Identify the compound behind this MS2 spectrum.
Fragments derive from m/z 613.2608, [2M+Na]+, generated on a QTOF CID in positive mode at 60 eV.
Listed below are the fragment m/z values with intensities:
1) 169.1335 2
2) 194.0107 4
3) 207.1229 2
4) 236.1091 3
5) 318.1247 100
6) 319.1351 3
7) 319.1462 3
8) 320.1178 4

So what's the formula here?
C14H21N3O2S
SMILES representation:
s1cccc1C(CC(=O)NCC1CCCC1)NC(N)=O
